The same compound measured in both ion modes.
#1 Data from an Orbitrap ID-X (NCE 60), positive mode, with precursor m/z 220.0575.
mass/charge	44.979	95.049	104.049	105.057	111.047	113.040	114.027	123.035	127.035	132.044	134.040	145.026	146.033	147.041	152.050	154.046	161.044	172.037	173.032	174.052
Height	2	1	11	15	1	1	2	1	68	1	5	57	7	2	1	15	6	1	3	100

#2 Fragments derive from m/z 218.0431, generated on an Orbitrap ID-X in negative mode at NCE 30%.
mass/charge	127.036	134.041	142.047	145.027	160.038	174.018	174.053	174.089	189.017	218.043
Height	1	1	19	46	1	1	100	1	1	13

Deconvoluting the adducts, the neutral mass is 219.0502 from 220.0575 as [M+H]+; 219.0504 from 218.0431 as [M-H]-.
Question: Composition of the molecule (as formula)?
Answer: C9H8F3NO2
Question: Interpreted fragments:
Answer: from the [M-H]- precursor, 174.053 C8H7F3N-; 145.027 C7H4F3-; 142.047 C7H6F2N-
Question: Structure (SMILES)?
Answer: FC(F)(F)c1cccc(NCC(=O)O)c1
